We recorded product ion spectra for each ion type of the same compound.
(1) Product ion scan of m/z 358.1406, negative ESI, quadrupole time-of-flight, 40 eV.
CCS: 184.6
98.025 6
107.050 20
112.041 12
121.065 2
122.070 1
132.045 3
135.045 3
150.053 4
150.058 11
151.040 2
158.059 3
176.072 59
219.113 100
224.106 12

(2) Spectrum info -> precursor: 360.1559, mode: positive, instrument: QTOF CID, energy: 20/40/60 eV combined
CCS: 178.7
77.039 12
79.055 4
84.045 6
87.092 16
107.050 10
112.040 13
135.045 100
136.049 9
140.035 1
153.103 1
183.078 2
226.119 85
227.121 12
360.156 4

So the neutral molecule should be 359.1479 from 358.1406 as [M-H]-; 359.1486 from 360.1559 as [M+H]+.
Formula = C18H21N3O5
Fragments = from the [M+H]+ precursor, 226.119 C10H16N3O3+, 135.045 C8H7O2+, 112.040 C5H6NO2+, 87.092 C4H11N2+, 77.039 C6H5+
Smiles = Cc1ccc(C(=O)N2CCN(C(=O)CN3C(=O)CCC3=O)CC2)c(O)c1
